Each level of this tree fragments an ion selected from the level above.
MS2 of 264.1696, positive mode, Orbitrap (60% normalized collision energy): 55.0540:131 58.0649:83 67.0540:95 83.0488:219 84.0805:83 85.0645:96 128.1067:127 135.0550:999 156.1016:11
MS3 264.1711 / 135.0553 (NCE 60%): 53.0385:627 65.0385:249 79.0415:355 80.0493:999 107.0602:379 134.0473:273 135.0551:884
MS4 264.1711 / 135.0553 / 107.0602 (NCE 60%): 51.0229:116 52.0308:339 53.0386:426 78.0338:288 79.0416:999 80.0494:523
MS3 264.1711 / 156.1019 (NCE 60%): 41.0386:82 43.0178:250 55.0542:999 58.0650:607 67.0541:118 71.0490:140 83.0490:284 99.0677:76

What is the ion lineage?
C14H22N3O2+, minus C7H15NO gives C7H7N2O+, minus CO gives C6H7N2+
C14H22N3O2+, minus C6H8N2 gives C8H14NO2+
adduct	[M+H]+
formula	C14H21N3O2
smiles	c1cncc(C)c1NC(=O)N(CC)CC1CCCO1
